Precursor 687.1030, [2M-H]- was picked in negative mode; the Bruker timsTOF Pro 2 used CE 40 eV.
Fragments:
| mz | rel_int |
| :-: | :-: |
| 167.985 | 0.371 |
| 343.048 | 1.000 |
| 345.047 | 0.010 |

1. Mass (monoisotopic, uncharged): 344.0555
2. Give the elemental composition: C13H11F3N4O2S
3. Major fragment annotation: 167.985 C3HF3N3S-
4. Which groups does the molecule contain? phenol; urea; benzene ring; trifluoromethyl
5. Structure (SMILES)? O=C(Nc1nnc(C(F)(F)F)s1)NC1CCc2c(O)cccc21
